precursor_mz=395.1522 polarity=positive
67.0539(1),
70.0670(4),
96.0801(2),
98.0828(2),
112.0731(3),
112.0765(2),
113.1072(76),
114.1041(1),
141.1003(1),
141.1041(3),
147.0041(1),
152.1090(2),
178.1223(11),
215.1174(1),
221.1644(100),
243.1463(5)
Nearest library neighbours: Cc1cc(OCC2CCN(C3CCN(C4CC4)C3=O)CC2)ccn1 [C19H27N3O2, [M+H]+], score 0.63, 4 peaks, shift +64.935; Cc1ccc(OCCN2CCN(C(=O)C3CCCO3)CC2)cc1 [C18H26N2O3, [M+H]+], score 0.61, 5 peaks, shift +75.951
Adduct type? [M+Na]+
Monoisotopic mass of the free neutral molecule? 372.1620
Composition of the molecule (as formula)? C19H24N4O2S
Q: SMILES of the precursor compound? C1=CCCC1CC(=O)N1CCN(C(C)c2nc(-c3cccs3)no2)CC1
Which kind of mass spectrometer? Bruker timsTOF Pro 2
CE: 40 eV
Collision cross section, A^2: 185.7
